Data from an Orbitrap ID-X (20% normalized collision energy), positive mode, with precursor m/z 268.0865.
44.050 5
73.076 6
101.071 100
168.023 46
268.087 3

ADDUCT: [M+H]+
FORMULA: C10H13N5O2S
PRECURSOR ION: C10H14N5O2S+
FRAGMENTS: 168.023 C6H6N3OS+; 101.071 C4H9N2O+; 73.076 C3H9N2+; 44.050 C2H6N+
SMILES: C1CNC(=O)C1NC(=O)Nc1nc(C2CC2)ns1
